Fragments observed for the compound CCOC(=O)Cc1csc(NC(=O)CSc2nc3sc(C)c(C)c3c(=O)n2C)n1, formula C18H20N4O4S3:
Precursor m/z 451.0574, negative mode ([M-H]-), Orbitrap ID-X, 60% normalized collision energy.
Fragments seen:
57.9750 = 29% (CNS-)
135.0140 = 9%
136.0220 = 4%
150.0247 = 9% (C7H6N2S-)
165.0481 = 4% (C8H9N2S-)
167.9938 = 22%
209.0378 = 11% (C9H9N2O2S-)
225.0153 = 97% (C9H9N2OS2-)
233.0493 = 100%
305.0524 = 4%
